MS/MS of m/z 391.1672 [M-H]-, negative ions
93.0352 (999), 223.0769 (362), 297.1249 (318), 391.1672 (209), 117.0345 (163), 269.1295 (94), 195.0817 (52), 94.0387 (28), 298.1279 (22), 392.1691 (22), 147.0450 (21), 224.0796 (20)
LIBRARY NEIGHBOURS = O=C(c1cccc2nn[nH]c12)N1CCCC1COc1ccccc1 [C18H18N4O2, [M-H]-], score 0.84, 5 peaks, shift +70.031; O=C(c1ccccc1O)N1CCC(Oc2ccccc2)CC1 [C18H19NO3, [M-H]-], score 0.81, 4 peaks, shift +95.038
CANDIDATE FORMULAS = C23H24N2O4 (+2.2 ppm), C17H25N6O3P (+4.8 ppm), C15H23F3N6O3 (-9.9 ppm); 109 CHNOPSFCl formulas within 10 ppm
FORMULA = C23H24N2O4
SMILES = CCC(=O)N1CCC(NC(=O)c2oc3ccccc3c2COc2ccccc2)C1
INSTRUMENT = Bruker timsTOF Pro 2
COLLISION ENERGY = 20/40/60 eV combined
CCS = 202.1
